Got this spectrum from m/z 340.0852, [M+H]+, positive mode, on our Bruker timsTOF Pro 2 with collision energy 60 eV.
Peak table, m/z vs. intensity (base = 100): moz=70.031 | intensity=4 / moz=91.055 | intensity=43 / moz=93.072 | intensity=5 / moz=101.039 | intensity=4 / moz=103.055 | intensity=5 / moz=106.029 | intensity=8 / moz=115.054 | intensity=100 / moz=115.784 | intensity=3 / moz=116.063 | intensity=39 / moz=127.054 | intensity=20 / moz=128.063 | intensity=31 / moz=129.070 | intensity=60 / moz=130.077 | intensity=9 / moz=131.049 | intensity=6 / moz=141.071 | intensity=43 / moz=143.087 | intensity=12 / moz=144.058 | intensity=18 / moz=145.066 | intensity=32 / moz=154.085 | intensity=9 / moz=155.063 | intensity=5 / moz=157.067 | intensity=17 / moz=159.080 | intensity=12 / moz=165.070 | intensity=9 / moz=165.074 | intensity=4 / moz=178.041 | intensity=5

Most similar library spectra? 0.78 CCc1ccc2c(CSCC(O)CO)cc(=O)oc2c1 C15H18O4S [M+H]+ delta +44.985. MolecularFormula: C15H17NO6S. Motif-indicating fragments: 91.055 = benzyl/tropylium. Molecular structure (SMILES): c1(C)oc(C)cc1S(=O)(=O)NCc1cccc(OCC(=O)O)c1.
